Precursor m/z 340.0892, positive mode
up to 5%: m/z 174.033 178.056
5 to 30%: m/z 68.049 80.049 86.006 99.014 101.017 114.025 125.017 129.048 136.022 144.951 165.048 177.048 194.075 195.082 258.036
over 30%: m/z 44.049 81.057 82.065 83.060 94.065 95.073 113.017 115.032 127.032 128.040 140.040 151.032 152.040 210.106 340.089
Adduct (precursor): [M+H]+. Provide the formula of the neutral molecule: C13H17N5O2S2. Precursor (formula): C13H18N5O2S2+. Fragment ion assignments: 152.040 C7H8N2S+; 151.032 C7H7N2S+; 127.032 C5H7N2S+; 115.032 C4H7N2S+; 94.065 C6H8N+; 83.060 C4H7N2+; 82.065 C5H8N+; 44.049 C2H6N+. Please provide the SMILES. Cn1ccnc1S(=O)(=O)N1CC2CN(c3nccs3)CC2C1. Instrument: Orbitrap ID-X. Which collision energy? NCE 45.
